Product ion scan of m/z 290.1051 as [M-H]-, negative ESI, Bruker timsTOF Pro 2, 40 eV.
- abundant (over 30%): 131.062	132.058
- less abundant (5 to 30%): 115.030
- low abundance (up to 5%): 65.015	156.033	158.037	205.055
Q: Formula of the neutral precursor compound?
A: C16H13N5O
Q: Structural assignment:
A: Cc1ccn2ncc(C(=O)Nc3cc(C#N)ccc3C)c2n1
